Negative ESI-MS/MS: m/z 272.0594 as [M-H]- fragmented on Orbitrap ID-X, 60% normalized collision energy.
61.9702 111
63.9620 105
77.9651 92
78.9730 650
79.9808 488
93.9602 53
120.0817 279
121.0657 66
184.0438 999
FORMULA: C11H15NO5S
FRAGMENTS: 184.0438 C8H10NO2S-; 79.9808 H2NO2S-; 78.9730 HNO2S-; 63.9620 O2S-; 61.9702 NOS-
SMILES: Cc1ccc(S(=O)(=O)NCC(O)C(=O)O)c(C)c1
